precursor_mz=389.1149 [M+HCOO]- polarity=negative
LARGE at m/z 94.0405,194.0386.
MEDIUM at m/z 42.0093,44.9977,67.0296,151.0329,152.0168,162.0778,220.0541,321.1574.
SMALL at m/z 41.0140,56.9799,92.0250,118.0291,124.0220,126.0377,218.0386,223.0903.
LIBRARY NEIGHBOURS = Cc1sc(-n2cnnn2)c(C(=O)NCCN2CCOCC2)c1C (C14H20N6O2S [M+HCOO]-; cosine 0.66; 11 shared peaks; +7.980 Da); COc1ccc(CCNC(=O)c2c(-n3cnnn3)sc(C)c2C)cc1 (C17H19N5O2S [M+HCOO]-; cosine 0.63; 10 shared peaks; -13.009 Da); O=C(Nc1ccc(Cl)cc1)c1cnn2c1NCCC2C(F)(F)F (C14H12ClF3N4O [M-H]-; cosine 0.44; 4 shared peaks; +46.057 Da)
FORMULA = C14H16N8OS
PRECURSOR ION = C15H17N8O3S-
FRAGMENTS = 152.0168 C7H6NOS-; 94.0405 C4H4N3-; 67.0296 C3H3N2-
RDBE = 11
GROUPS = amide, thiophene, pyrimidine
SMILES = Cc1sc(-n2cnnn2)c(C(=O)NCCNc2ncccn2)c1C
INSTRUMENT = Orbitrap ID-X
COLLISION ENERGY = 60% (normalized)
